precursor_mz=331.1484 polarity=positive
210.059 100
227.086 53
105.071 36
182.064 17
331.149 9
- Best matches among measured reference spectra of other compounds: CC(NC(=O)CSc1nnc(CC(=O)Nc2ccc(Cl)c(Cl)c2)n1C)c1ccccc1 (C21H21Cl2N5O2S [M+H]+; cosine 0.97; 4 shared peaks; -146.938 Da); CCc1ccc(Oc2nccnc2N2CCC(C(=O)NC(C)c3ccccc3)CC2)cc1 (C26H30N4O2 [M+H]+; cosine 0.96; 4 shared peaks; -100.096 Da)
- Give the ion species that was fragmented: [M+H]+
- Formula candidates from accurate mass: C18H22N2O2S (+2.8 ppm), C13H28FO4PS (-5.7 ppm), C20H20F2O2 (-6.1 ppm), C15H23F5S (-8.9 ppm); 59 CHNOPSFCl formulas within 10 ppm
- Assigned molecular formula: C18H22N2O2S
- What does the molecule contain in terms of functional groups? amide; thioether; benzene ring
- Structure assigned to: N-[(1R)-1-phenylethyl]-2-{[(4,5,6,7-tetrahydro-1,2-benzoxazol-3-yl)methyl]sulfanyl}acetamide
- Inferred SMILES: CC(NC(=O)CSCc1noc2c1CCCC2)c1ccccc1
- Which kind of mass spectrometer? Bruker timsTOF Pro 2
- CE: 20 eV
- Collision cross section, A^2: 184.1
